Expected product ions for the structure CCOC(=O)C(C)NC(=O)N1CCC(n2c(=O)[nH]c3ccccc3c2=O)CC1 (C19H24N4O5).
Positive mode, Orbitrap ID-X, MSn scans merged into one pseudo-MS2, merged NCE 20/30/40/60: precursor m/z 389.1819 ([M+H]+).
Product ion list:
55.0542|59 C4H7+
56.0494|56 C3H6N+
65.0386|44 C5H5+
67.0542|315 C5H7+
84.0807|180 C5H10N+
90.0337|290 C6H4N+
110.0601|34 C6H8NO+
145.0396|57 C8H5N2O+
146.0236|941 C8H4NO2+
159.0553|31 C9H7N2O+
163.0502|563 C8H7N2O2+
201.0659|536 C11H9N2O2+
229.0970|147 C13H13N2O2+
230.0923|57 C12H12N3O2+
246.1235|305 C13H16N3O2+
272.1029|1000 C14H14N3O3+
290.1138|193
315.1453|84 C16H19N4O3+
343.1403|97 C17H19N4O4+
389.1824|47 C19H25N4O5+
